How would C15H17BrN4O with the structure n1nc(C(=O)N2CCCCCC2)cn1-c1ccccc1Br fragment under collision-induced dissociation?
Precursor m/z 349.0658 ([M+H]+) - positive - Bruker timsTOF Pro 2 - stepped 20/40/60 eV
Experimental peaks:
321.060 (231), 223.971 (476), 145.053 (831, C7H5N4+), 130.066 (592), 117.058 (670), 98.097 (999, C6H12N+)
CCS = 170.7
